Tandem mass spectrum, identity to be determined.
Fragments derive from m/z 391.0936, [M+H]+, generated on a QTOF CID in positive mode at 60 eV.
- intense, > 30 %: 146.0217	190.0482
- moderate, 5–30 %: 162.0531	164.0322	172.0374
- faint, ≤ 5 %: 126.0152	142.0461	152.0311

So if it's [M+H]+, the molecule itself is 391.0936 - 1.0073 = 390.0863 Da.
Accurate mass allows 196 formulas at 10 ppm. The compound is C16H17F3N2O4S (+0.5 ppm, 8 rings plus double bonds).
Key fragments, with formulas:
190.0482 C8H7F3NO+, loss of C8H11NO3S
172.0374 C8H5F3N+, loss of C8H13NO4S
164.0322 C6H5F3NO+, loss of C10H13NO3S
162.0531 C7H7F3N+, loss of C9H11NO4S
146.0217 C6H3F3N+, loss of C10H15NO4S
126.0152 C6H2F2N+, loss of C10H16FNO4S
Fragmentation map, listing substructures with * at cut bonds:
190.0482 *CCn1cc(C(F)(F)F)ccc1=O
164.0322 *n1cc(C(F)(F)F)ccc1=O
Solution: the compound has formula C16H17F3N2O4S and SMILES CN(C)S(=O)(=O)c1ccc(OCCn2cc(C(F)(F)F)ccc2=O)cc1.
